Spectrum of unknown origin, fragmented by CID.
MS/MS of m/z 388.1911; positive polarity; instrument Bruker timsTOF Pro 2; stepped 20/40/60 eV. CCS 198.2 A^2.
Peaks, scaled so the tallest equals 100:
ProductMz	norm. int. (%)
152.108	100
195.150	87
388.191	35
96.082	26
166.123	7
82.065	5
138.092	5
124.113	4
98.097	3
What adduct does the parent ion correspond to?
[M+H]+
Elemental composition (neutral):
C20H26ClN5O
Please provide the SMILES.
Cn1c(CN2CCC(N3CCCCC3=O)CC2)nnc1-c1ccc(Cl)cc1
